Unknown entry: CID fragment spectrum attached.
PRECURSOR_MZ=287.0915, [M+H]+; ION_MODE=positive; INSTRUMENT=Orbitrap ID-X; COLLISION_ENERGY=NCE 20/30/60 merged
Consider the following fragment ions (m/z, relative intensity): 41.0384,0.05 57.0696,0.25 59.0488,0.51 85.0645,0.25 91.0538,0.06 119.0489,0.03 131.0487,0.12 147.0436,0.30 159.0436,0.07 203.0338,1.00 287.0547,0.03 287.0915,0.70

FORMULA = C16H14O5
SMILES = c12ccoc1cc1oc(=O)ccc1c2OCC1OC1(C)C
NAME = (+)-Oxypeucedanin
REPORTED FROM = Angelica dahurica, Prangos latiloba and 24 more
